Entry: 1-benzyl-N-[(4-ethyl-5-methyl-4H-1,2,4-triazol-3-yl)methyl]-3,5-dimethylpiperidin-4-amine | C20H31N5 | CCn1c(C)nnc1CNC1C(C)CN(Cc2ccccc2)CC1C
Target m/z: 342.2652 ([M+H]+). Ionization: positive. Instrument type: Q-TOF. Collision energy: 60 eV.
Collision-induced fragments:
mass       Height
=====================
84.056     10
91.055     100
112.087    11
Ion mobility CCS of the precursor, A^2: 184.1
